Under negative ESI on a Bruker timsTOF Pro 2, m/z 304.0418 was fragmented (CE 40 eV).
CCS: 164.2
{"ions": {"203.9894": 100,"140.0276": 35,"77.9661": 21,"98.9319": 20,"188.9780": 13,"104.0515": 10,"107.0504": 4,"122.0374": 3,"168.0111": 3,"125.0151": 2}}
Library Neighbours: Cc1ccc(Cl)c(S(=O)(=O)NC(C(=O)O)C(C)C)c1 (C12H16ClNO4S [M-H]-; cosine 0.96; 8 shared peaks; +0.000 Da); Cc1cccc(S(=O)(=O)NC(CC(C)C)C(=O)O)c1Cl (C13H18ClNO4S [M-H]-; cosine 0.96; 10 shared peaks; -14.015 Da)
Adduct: [M-H]-
Neutral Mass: 305.0489
Candidate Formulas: C12H16ClNO4S (+0.7 ppm), C8H17FNO6PS (-2.4 ppm), C16H5F2N5 (-7.3 ppm); 64 CHNOPSFCl formulas within 10 ppm
Formula: C12H16ClNO4S
Fragments: 203.9894 C7H7ClNO2S-, 188.9780 C7H6ClO2S-, 168.0111 C7H6NO2S-, 77.9661 NO2S-
Smiles: Cc1cccc(S(=O)(=O)NC(C(=O)O)C(C)C)c1Cl
